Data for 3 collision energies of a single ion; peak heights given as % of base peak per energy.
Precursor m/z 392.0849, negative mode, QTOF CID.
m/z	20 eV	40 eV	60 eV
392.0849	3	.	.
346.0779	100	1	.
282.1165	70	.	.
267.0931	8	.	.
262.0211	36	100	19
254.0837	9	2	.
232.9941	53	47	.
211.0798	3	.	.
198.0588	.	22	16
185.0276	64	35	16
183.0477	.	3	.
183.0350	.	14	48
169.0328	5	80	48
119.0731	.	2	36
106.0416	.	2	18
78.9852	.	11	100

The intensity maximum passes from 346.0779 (C14H20NO5S2-) at low energy to 78.9852 (CH3O2S-) at high energy.
adduct: [M+HCOO]-
fragments: 346.0779 C14H20NO5S2-, 262.0211 C9H12NO4S2-, 232.9941 C8H9O4S2-, 198.0588 C9H12NO2S-, 169.0328 C8H9O2S-, 78.9852 CH3O2S-
formula: C14H21NO5S2
smiles: Cc1ccc(S(C)(=O)=O)cc1S(=O)(=O)N(C)CC1(O)CCC1
